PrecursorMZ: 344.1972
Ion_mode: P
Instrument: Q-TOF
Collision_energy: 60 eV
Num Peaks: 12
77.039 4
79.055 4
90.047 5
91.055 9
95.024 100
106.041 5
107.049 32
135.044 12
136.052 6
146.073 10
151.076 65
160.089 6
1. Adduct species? [M+H]+
2. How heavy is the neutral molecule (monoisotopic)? 343.1896
3. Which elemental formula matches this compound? C19H25N3O3
4. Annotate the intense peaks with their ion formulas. 151.076 C9H11O2+; 146.073 C8H8N3+; 136.052 C6H6N3O+; 135.044 C8H7O2+; 107.049 C7H7O+; 106.041 C5H4N3+; 95.024 C4H3N2O+; 91.055 C7H7+
5. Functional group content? amide; methoxy; benzene ring; piperidine; imidazole
6. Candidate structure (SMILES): COc1ccc(CCC2CCCCN2C(=O)c2cnc[nH]2)cc1OC
